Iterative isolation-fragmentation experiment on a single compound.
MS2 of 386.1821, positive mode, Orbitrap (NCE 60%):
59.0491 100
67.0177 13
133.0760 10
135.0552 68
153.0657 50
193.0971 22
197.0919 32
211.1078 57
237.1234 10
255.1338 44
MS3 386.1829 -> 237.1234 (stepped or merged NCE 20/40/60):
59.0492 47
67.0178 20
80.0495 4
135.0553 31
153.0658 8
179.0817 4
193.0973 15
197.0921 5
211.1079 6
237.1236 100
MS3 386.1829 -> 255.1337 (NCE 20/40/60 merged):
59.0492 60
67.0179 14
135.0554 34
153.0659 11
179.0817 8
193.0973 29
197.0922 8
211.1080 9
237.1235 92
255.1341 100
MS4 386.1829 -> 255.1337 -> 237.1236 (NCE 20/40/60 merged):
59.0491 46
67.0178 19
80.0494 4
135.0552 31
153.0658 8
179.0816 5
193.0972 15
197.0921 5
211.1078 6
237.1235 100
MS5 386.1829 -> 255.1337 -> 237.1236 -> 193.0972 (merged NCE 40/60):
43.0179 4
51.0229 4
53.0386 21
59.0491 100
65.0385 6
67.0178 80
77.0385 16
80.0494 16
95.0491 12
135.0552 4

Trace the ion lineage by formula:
C19H24N5O4+ -(C7H7N3O)-> C12H17N2O3+
Question: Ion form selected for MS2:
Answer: [M+H]+
Question: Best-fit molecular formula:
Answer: C19H23N5O4
Question: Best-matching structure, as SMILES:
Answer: COCCn1nc(C(=O)N2CC(=O)Nc3cnccc32)c2c1C(C)OC(C)C2
